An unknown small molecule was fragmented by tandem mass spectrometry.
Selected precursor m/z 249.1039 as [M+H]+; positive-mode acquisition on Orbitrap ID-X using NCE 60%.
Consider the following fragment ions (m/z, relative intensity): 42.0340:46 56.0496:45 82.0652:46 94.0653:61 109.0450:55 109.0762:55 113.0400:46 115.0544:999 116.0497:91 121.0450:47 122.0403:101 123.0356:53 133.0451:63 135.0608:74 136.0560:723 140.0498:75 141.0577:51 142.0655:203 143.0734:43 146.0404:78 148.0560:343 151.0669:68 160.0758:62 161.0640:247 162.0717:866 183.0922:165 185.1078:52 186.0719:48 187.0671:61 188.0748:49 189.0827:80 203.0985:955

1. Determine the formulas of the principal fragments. 203.0985 C12H12FN2+, 189.0827 C11H10FN2+, 183.0922 C12H11N2+
2. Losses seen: CH2O2 (formic acid (or H2O + CO)) to 203.0985, C2H4O2 (acetic acid) to 189.0827
3. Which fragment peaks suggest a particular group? 109.0450 = fluorobenzyl
4. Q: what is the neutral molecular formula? C13H13FN2O2
5. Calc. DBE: 8
6. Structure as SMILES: Cc1nn(-c2ccccc2F)c(C)c1CC(=O)O
